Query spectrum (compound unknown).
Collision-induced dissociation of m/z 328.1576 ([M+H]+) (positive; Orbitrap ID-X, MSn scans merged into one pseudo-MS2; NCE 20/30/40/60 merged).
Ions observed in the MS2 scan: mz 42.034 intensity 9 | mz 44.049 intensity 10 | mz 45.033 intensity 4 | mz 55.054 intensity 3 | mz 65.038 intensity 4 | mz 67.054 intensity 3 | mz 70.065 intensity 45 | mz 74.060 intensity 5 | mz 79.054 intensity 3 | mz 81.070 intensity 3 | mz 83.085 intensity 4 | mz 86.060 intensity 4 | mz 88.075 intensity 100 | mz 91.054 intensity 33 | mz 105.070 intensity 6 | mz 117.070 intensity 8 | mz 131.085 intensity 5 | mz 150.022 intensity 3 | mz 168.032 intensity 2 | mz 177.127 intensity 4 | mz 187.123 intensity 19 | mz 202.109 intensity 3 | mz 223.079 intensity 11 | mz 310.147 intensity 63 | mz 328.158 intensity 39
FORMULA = C16H25NO4S
SMILES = O=S(=O)(c1ccc(C2CCCCC2)cc1)N(CCO)CCO
NAME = bis(2-hydroxyethyl)[(4-cyclohexylphenyl)sulfonyl]amine
